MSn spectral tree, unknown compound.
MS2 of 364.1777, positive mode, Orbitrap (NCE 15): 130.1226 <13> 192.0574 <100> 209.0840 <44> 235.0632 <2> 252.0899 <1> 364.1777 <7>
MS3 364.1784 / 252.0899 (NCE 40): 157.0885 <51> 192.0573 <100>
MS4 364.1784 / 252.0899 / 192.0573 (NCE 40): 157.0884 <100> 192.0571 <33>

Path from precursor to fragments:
C19H27ClN3O2+, minus C7H12O gives C12H15ClN3O+, minus CH4N2O gives C11H11ClN+
1. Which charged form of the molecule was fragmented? [M+H]+
2. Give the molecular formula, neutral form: C19H26ClN3O2
3. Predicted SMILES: Cn1cc(CCNC(=O)NC2CCC(CO)CC2)c2ccc(Cl)cc21
